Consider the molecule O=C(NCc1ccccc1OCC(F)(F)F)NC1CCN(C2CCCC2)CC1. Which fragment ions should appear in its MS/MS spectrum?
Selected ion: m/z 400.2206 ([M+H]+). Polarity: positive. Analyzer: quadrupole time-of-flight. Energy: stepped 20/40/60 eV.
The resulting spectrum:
84.0809 / 23 [C5H10N+]; 91.0544 / 7 [C7H7+]; 127.0869 / 8 [C6H11N2O+]; 152.1437 / 59 [C10H18N+]; 169.1704 / 14 [C10H21N2+]; 189.0525 / 6 [C9H8F3O+]; 195.1497 / 28 [C11H19N2O+]; 400.2219 / 100 [C20H29F3N3O2+]
